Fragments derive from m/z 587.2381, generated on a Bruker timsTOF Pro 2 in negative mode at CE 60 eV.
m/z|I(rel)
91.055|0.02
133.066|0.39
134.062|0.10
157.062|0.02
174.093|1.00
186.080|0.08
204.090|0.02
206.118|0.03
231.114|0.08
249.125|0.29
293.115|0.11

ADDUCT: [2M-H]-
FORMULA: C14H18N2O5
FRAGMENTS: 293.115 C14H17N2O5-; 249.125 C13H17N2O3-; 231.114 C13H15N2O2-; 206.118 C12H16NO2-; 186.080 C11H10N2O-; 174.093 C11H12NO-; 134.062 C8H8NO-
RDBE: 7
NAME: 5-[(1-carbamoyl-2-methoxy-1-methylethyl)carbamoyl]-2-methylbenzoic acid
SMILES: COCC(C)(NC(=O)c1ccc(C)c(C(=O)O)c1)C(N)=O
